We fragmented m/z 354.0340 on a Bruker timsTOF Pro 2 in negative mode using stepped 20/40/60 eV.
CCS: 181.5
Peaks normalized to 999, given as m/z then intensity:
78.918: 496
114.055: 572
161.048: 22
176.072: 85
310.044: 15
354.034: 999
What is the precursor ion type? [M-H]-. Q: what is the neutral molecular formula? C15H18BrNO4. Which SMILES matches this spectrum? COc1ccc(CCC(=O)N2CCC(C(=O)O)C2)cc1Br.
